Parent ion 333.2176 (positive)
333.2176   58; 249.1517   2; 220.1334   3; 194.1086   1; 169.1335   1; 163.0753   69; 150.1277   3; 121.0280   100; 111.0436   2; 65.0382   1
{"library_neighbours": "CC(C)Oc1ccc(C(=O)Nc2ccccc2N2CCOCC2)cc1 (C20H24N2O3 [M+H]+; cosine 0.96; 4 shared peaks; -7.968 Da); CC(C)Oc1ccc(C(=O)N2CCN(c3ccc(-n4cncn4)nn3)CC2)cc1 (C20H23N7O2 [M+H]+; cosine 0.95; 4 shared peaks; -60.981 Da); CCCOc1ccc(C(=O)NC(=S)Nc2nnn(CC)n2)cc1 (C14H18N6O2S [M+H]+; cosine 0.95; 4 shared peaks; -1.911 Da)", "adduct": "[M+H]+", "candidate_formulas": "C19H28N2O3 (+1.0 ppm), C17H30F2N2S (+1.6 ppm), C14H29ClN6O (+3.6 ppm); 10 CHNOPSFCl formulas within 5 ppm", "formula": "C19H28N2O3", "smiles": "CC(C)Oc1ccc(C(=O)N2CCCN(C3CCOC3)CC2)cc1", "instrument": "Orbitrap ID-X", "collision_energy": "NCE 20/30/60 merged"}
